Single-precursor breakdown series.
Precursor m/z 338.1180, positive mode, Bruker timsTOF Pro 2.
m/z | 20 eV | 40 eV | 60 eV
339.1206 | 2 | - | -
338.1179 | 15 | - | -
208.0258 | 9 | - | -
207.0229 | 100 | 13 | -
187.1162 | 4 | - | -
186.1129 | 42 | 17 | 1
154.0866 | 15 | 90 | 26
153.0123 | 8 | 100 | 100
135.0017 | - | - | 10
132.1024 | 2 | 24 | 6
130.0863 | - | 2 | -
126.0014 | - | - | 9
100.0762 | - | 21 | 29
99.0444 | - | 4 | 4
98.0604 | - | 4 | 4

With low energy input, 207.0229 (C9H7N2O2S+) is the prominent product ion; with high energy input, 153.0123 (C6H5N2OS+) is.
Question: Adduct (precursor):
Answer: [M+H]+
Question: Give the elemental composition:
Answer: C15H19N3O4S
Question: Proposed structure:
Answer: COCC1COCCN1C(=O)CCn1cnc2sccc2c1=O
